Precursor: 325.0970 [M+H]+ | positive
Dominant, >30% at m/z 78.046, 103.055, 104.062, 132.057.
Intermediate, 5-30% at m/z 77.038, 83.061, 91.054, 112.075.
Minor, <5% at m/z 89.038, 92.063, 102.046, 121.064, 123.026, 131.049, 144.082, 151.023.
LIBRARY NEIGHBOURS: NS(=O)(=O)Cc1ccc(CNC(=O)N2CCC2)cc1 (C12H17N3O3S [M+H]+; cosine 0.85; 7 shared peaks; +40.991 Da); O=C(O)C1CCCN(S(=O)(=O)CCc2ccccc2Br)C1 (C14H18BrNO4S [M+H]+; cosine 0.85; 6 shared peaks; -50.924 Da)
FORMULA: C13H16N4O4S
PRECURSOR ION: C13H17N4O4S+
FRAGMENTS: 123.026 C7H7S+; 121.064 C8H9O+; 104.062 C8H8+; 103.055 C8H7+; 91.054 C7H7+; 77.038 C6H5+
DIAGNOSTIC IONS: 77.038 = phenyl
SMILES: Cc1cc(C)c(S(=O)(=O)Nc2nnn(C)c2C)cc1C(=O)O
INSTRUMENT: Bruker timsTOF Pro 2
COLLISION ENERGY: 60 eV
CCS: 169.2
